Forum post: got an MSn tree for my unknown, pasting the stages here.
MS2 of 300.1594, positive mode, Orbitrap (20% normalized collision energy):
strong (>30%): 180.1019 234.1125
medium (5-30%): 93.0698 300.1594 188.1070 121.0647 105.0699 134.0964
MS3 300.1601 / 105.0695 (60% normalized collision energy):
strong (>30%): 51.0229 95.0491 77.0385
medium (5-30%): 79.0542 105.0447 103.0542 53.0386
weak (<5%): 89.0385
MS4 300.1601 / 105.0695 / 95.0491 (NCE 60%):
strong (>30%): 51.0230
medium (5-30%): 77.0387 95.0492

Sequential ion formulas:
C18H22NO3+, minus C10H13NO3 gives C8H9+
{"adduct": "[M+H]+", "formula": "C18H21NO3", "smiles": "O=C(O)CN(CCc1ccccc1)C(=O)C1CC2C=CC1C2"}
